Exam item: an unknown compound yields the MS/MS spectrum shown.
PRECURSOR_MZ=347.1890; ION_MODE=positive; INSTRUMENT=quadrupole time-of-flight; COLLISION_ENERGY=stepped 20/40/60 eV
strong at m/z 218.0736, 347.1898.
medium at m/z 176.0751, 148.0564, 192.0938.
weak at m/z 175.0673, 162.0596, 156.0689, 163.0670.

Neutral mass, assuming [M+H]+: 347.1890 - 1.0073 = 346.1817 Da.
The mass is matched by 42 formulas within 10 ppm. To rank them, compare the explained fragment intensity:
C18H23FN4O2 +3.5 ppm, 100%
C9H25F2N8O2P +3.2 ppm, 74%
C19H27N2O2P +2.0 ppm, 73%
C21H22N4O +6.8 ppm, 72%
The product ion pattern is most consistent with C18H23FN4O2 (mass error +3.5 ppm, RDBE 9).
Peak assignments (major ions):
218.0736 C11H9FN3O+, loss of C7H15NO
192.0938 C10H11FN3+, loss of C8H13NO2
176.0751 C10H9FN2+, loss of C8H15N2O2
What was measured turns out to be O=C(NCc1ccc(-n2ccnc2)c(F)c1)NC1CCC(CO)CC1, i.e. C18H23FN4O2.
Alternative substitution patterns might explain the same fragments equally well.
